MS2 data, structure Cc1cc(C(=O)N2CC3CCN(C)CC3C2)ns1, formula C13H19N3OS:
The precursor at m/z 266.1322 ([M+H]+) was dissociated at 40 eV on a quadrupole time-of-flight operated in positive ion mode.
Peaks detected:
79.0544: 6 (C6H7+); 81.0704: 9 (C6H9+); 82.0656: 4 (C5H8N+); 94.0654: 17 (C6H8N+); 96.0811: 7 (C6H10N+); 98.0059: 24 (C4H4NS+); 108.0815: 11 (C7H10N+); 110.0965: 11 (C7H12N+); 124.1125: 9 (C8H14N+); 126.0010: 100 (C5H4NOS+); 155.0272: 7 (C6H7N2OS+); 223.0905: 6 (C11H15N2OS+); 266.1323: 18 (C13H20N3OS+)
CCS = 167.2
